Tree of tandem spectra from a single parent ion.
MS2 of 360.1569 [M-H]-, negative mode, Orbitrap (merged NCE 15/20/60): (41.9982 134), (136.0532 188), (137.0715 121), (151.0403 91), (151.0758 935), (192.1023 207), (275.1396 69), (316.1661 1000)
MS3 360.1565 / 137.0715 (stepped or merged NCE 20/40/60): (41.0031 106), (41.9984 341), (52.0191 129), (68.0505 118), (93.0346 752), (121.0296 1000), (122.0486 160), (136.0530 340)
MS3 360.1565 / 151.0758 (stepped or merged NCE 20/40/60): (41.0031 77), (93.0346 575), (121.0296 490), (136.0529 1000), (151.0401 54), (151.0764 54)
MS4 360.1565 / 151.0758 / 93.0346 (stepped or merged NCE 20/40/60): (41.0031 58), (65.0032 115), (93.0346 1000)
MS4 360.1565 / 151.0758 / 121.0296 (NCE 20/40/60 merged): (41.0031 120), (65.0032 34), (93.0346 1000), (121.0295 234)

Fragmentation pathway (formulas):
C18H22N3O5-, minus C11H13NO4 gives C7H9N2O-
C18H22N3O5-, minus C9H11N3O3 gives C9H11O2-, minus C3H6O gives C6H5O-
C18H22N3O5-, minus C9H11N3O3 gives C9H11O2-, minus C2H6 gives C7H5O2-
Formula	C18H23N3O5
Smiles	COc1cc(OC)cc(C(C(=O)O)N2CCCC(c3nc(C)no3)C2)c1
